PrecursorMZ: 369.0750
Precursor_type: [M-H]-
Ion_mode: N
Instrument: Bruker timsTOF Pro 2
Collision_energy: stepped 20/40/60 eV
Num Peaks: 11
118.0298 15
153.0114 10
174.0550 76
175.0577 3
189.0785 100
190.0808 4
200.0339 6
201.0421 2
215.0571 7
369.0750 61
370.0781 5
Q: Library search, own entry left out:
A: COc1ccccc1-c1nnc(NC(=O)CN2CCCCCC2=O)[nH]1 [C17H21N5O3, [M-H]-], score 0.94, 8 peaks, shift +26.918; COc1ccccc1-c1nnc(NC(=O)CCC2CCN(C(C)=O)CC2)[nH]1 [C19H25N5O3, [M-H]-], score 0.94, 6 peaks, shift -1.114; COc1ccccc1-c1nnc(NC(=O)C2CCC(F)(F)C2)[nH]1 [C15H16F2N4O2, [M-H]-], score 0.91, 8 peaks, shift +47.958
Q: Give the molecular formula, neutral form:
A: C18H15ClN4O3
Q: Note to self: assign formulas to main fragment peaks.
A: 215.0571 C10H7N4O2-; 189.0785 C9H9N4O-; 153.0114 C8H6ClO-
Q: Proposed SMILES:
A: Clc1ccc2c(c1)CC(C(=O)Nc1nnc(-c3ccccc3OC)[nH]1)O2
